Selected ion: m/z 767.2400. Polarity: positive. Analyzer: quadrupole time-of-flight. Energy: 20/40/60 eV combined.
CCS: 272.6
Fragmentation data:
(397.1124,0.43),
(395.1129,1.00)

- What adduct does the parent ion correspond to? [2M+Na]+
- Suggest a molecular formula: C20H21ClN2O3
- Formula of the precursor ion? C40H42Cl2N4NaO6+
